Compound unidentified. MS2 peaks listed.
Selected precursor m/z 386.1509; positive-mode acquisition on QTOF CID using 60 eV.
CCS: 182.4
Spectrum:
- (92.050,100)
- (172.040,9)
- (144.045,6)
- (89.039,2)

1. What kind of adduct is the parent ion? [M+H]+
2. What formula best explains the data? C23H19N3O3
3. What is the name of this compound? 1-oxo-N-({4-[(pyridin-3-yl)methoxy]phenyl}methyl)-1,2-dihydroisoquinoline-4-carboxamide
4. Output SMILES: O=C(NCc1ccc(OCc2cccnc2)cc1)c1c[nH]c(=O)c2ccccc12
